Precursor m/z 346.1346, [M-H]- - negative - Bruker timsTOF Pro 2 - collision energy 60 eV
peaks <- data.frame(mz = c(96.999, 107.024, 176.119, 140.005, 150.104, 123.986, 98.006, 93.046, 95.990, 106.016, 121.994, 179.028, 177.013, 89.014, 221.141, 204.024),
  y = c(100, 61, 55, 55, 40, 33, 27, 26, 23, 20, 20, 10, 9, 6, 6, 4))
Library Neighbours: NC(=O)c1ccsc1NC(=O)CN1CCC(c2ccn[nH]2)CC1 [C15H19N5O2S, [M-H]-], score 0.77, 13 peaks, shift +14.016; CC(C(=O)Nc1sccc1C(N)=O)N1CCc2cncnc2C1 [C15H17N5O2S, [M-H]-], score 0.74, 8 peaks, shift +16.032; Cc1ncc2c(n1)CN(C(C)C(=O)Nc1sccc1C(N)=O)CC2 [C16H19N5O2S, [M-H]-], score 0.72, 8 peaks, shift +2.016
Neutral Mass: 347.1416
Candidate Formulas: C16H27ClNO3P (+0.5 ppm), C16H21N5O2S (+0.8 ppm), C14H26N3O3PS (-4.0 ppm), C21H18FN3O (-4.4 ppm), C13H22ClF4N3O (+9.0 ppm); 62 CHNOPSFCl formulas within 10 ppm
Formula: C16H21N5O2S
Fragments: 176.119 C10H14N3-; 150.104 C8H12N3-; 123.986 C5H2NOS-; 98.006 C4H4NS-; 96.999 C4H3NS-
Groups: amide; tertiary amine; piperidine; thiophene; pyrazole
Smiles: C1CC(c2cn[nH]c2)CCN1C(C)C(=O)Nc1sccc1C(N)=O
Name: 2-{2-[4-(1H-pyrazol-4-yl)piperidin-1-yl]propanamido}thiophene-3-carboxamide
